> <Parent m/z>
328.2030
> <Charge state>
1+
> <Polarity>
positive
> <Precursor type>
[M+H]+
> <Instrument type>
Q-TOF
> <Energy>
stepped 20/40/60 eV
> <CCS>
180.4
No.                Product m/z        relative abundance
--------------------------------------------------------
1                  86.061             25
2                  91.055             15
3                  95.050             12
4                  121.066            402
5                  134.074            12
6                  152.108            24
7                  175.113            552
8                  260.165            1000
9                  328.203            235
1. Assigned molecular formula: C19H25N3O2
2. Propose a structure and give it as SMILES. COc1ccc(C2(C(=O)NCCCn3ccnc3)CCCC2)cc1
